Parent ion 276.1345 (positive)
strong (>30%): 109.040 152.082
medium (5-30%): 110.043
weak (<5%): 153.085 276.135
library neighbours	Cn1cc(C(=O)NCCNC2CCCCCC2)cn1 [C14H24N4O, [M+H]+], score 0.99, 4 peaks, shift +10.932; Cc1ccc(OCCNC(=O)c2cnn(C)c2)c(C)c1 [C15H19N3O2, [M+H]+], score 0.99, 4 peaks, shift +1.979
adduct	[M+H]+
formula	C14H17N3O3
fragments	152.082 C7H10N3O+; 109.040 C5H5N2O+
rdbe	8
groups	amide; methoxy; benzene ring; pyrazole
smiles	COc1ccc(OCCNC(=O)c2cnn(C)c2)cc1
instrument	Bruker timsTOF Pro 2
collision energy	20 eV
ccs	167.2
